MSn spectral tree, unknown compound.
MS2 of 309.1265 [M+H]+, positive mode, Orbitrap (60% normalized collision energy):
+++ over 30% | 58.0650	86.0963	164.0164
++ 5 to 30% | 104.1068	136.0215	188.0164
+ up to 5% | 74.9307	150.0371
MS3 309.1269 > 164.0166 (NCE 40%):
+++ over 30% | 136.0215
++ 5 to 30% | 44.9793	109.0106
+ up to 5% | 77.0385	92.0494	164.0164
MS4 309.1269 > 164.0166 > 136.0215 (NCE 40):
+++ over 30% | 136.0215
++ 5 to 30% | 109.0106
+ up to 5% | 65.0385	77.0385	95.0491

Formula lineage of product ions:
C15H21N2O3S+ -(C7H15NO2)-> C8H6NOS+ -(CO)-> C7H6NS+
Q: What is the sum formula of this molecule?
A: C15H20N2O3S
Q: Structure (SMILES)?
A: C(COC(=O)CC1Sc2ccccc2NC1=O)CN(C)C
